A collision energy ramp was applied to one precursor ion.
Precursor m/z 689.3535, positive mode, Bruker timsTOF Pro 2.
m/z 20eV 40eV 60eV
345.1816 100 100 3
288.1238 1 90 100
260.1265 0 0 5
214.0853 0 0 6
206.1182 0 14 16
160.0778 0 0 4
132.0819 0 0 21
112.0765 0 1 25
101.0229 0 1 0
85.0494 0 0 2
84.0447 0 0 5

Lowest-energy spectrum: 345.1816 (C19H25N2O4+) on top. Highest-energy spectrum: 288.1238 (C16H18NO4+) on top.
{"adduct": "[2M+H]+", "formula": "C19H24N2O4", "smiles": "CCOC(=O)C1CCN(C(=O)C2CC(=O)N(CC)C2)c2ccccc21"}
